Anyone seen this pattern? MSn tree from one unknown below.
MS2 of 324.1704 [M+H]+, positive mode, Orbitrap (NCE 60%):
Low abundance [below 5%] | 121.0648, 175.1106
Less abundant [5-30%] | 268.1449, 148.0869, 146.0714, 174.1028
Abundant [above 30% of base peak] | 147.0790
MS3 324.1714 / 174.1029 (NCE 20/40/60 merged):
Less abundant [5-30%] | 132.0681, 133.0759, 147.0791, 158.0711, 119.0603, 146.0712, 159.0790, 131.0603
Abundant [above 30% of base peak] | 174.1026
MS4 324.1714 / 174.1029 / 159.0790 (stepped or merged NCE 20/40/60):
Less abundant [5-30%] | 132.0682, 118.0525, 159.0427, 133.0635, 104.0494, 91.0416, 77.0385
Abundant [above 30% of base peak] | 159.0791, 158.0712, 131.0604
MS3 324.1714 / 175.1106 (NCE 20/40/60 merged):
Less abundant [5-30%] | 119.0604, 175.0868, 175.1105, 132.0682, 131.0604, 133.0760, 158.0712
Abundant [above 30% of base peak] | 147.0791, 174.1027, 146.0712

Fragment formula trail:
C19H22N3O2+, minus C9H10O2 gives C10H12N3+, minus CH3 gives C9H9N3+
C19H22N3O2+, minus C9H9O2 gives C10H13N3+
Formula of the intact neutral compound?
C19H21N3O2
Q: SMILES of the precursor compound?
CCC(=O)N=c1n(C)c2ccccc2n1CCOc1ccccc1
